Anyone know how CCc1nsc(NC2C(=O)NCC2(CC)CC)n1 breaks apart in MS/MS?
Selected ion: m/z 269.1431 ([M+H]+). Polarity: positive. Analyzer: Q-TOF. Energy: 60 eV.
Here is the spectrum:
mass/charge:
73.012 75.003 79.055 81.071 82.066 86.007 88.023 93.058 96.045 96.083 98.072 98.098 103.034 108.081 109.077 112.077 127.033 130.044 142.044
Abundance:
0.129 0.120 0.133 0.086 0.180 0.069 1.000 0.084 0.156 0.092 0.059 0.111 0.256 0.078 0.069 0.147 0.071 0.271 0.173
Ion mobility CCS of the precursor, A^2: 162.0
